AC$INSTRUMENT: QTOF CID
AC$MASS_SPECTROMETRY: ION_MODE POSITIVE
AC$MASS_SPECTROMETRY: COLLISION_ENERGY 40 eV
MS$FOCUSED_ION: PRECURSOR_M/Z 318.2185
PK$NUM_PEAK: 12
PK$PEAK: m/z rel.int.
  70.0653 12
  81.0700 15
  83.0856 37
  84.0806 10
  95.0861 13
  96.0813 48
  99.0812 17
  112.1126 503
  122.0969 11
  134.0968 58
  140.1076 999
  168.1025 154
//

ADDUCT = [M+H]+
FORMULA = C18H27N3O2
SMILES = CN(C)c1cccc(CNC(=O)CN2CCCCCCC2=O)c1
